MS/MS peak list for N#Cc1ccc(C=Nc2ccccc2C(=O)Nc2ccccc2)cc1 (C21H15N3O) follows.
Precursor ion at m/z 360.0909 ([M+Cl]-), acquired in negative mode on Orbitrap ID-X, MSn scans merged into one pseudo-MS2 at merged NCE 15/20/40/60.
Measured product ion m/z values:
high (30-100%): 102.0347 [C7H4N-], 232.0636, 324.1129 [C21H14N3O-]
